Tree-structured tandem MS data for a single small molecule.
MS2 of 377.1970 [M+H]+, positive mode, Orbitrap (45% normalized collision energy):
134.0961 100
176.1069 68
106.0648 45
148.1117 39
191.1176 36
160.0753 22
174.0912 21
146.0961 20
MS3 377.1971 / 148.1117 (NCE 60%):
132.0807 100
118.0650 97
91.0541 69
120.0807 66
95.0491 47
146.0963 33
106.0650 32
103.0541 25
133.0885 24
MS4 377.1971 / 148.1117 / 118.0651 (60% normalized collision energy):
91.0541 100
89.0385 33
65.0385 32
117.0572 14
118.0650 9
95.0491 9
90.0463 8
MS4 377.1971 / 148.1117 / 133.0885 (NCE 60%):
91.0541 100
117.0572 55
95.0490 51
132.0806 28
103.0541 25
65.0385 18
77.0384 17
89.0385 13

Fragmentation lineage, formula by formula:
C22H25N4O2+, minus C12H11N3O2 gives C10H14N+, minus C2H6 gives C8H8N+
C22H25N4O2+, minus C12H11N3O2 gives C10H14N+, minus CH3 gives C9H11N+
1. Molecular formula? C22H24N4O2
2. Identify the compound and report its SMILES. n1c(C2CC(=O)N(c3ccccc3)C2)noc1CCc1cccc(N(C)C)c1
